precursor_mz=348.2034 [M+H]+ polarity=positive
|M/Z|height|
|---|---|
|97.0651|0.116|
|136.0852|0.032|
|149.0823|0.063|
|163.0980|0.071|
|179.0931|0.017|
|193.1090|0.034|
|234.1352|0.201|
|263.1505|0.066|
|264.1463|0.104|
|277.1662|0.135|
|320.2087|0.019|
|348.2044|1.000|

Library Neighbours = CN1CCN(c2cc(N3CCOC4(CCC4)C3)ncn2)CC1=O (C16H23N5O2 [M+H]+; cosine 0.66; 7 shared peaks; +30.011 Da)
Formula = C17H25N5O3
Fragments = 277.1662 C14H21N4O2+, 264.1463 C12H18N5O2+, 263.1505 C13H19N4O2+, 234.1352 C11H16N5O+, 193.1090 C9H13N4O+, 163.0980 C8H11N4+, 149.0823 C7H9N4+, 97.0651 C6H9O+
Smiles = CN1CCN(c2cc(N3CCOC4(CCCOC4)C3)ncn2)CC1=O
Name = 4-(6-{1,8-dioxa-4-azaspiro[5.5]undecan-4-yl}pyrimidin-4-yl)-1-methylpiperazin-2-one
Instrument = Bruker timsTOF Pro 2
Collision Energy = 20/40/60 eV combined
Ccs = 186.5
